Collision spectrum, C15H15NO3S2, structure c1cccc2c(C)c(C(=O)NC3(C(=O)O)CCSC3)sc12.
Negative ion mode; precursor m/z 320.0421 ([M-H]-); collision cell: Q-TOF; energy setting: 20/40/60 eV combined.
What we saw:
mz             Rel. Int. %
=============================
101.040        4
146.020        9
147.028        100
230.065        78
320.043        7
